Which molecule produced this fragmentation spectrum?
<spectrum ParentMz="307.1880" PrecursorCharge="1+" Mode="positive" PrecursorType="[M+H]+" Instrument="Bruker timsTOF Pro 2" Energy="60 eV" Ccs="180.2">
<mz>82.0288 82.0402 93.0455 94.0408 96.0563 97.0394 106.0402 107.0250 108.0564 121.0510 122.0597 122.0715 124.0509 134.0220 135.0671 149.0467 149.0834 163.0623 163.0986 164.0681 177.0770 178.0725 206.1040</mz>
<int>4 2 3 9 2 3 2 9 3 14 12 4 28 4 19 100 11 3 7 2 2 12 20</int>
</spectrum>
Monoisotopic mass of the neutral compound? 306.1804. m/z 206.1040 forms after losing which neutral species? C5H11NO. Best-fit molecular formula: C14H22N6O2. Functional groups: amide; pyrazole; pyrimidine. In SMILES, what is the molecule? CCN(CC(=O)NC(C)(C)C)c1nc2c(cnn2C)c(=O)[nH]1.
